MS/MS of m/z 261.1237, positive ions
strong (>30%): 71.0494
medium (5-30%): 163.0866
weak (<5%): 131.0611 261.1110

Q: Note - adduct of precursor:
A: [M+H]+
Q: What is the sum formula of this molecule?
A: C14H16N2O3
Q: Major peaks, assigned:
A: 163.0866 C9H11N2O+; 71.0494 C4H7O+
Q: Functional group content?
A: methoxy; benzene ring
Q: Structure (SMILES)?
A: COCc1cccc(-c2noc(C3CCCO3)n2)c1
Q: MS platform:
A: Bruker timsTOF Pro 2
Q: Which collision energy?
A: 20 eV
Q: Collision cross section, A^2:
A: 161.1
